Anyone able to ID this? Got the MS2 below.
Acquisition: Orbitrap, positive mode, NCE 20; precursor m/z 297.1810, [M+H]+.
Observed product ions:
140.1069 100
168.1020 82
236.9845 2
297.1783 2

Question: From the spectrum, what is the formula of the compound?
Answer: C15H24N2O4
Question: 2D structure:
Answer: CC(C)C(C(=O)N1CC2COCC(C1)O2)N1CCCC1=O
